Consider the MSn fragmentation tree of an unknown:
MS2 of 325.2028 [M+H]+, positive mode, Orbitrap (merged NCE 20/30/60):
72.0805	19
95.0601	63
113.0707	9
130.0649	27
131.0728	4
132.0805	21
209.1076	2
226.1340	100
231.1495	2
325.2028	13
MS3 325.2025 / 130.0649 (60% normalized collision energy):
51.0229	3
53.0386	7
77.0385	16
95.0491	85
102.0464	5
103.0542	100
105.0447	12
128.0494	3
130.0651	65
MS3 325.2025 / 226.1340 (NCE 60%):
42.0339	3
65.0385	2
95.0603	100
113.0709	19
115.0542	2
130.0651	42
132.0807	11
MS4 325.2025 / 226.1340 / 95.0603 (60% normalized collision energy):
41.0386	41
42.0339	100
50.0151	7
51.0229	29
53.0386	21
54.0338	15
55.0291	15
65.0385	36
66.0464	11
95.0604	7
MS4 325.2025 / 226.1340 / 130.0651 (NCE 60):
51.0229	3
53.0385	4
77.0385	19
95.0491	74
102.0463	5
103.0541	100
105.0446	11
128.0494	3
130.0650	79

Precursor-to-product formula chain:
C19H25N4O+, minus C10H17N3O gives C9H8N+
C19H25N4O+, minus C5H9NO gives C14H16N3+, minus C9H9N gives C5H7N2+
C19H25N4O+, minus C5H9NO gives C14H16N3+, minus C5H8N2 gives C9H8N+
Top-ranked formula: C19H24N4O. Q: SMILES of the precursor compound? Cc1cc(CN2Cc3ccccc3CC2C(=O)N2CCCC2)n[nH]1.
